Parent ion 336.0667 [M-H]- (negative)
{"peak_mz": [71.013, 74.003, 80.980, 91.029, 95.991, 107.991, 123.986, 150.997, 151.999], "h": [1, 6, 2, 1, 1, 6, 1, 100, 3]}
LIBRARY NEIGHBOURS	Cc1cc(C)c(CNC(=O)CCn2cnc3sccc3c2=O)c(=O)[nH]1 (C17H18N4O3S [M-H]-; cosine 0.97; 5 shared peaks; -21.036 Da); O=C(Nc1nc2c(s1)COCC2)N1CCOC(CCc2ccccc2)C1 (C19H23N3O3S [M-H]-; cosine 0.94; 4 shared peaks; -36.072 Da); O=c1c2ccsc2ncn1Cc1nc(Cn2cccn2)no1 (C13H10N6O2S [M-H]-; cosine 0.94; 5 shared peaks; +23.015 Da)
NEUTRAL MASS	337.0732
FORMULA	C14H15N3O5S
PRECURSOR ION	C14H14N3O5S-
RDBE	9
SMILES	O=C(O)C1COCCN1C(=O)CCn1cnc2sccc2c1=O
NAME	4-(3-{4-oxo-3H,4H-thieno[2,3-d]pyrimidin-3-yl}propanoyl)morpholine-3-carboxylic acid
INSTRUMENT	Bruker timsTOF Pro 2
COLLISION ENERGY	60 eV
CCS	176.3
